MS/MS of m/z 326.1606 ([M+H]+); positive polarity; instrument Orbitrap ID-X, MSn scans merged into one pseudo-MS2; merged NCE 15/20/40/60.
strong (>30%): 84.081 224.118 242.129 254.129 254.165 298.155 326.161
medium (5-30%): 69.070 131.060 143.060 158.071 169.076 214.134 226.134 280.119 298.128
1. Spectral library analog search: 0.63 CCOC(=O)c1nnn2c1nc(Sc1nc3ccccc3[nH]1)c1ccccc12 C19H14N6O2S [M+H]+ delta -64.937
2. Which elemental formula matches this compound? C17H19N5O2
3. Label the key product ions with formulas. 298.128 C15H16N5O2+; 280.119 C15H14N5O+; 84.081 C5H10N+; 69.070 C5H9+
4. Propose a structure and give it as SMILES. CCOC(=O)c1nnn2c1nc(N1CCCCC1)c1ccccc12
5. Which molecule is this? ethyl 5-piperidino[1,2,3]triazolo[1,5-a]quinazoline-3-carboxylate
